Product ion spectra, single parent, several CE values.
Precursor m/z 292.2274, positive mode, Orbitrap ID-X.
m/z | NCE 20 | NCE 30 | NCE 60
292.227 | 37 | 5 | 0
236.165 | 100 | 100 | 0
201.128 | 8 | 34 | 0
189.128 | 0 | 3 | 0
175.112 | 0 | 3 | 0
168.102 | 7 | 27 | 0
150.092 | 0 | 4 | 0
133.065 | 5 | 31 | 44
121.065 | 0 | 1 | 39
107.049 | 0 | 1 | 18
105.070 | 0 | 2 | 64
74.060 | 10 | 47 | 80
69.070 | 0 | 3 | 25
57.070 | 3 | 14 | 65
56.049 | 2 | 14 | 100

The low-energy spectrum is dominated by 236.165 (C14H22NO2+), the high-energy spectrum by 56.049 (C3H6N+).
Question: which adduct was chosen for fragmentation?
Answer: [M+H]+
Question: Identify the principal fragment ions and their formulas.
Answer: 236.165 C14H22NO2+; 201.128 C14H17O+; 168.102 C9H14NO2+; 133.065 C9H9O+; 121.065 C8H9O+; 107.049 C7H7O+; 105.070 C8H9+; 74.060 C3H8NO+
Question: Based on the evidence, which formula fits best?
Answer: C18H29NO2
Question: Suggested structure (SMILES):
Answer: CC(C)(C)NCC(O)COc1ccccc1C1CCCC1
Question: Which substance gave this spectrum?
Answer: penbutolol
